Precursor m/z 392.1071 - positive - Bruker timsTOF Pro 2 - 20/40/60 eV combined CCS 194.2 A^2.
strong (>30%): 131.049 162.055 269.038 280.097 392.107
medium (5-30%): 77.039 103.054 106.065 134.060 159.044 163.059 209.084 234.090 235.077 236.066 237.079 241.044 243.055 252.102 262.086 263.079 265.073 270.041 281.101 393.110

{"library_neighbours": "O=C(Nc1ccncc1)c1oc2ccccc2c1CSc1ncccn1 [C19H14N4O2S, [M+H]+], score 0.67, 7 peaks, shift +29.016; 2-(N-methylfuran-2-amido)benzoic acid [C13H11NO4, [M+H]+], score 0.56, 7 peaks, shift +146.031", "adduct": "[M+H]+", "formula": "C21H17N3O3S", "fragments": "280.097 C17H14NO3+; 269.038 C14H9N2O2S+; 262.086 C17H12NO2+; 252.102 C16H14NO2+; 241.044 C13H9N2OS+; 162.055 C9H8NO2+; 131.049 C9H7O+; 106.065 C7H8N+", "groups": "amide, phenol, thioether, benzene ring, furan, pyrimidine", "smiles": "Cc1ccc(NC(=O)c2oc3ccccc3c2CSc2ncccn2)c(O)c1"}
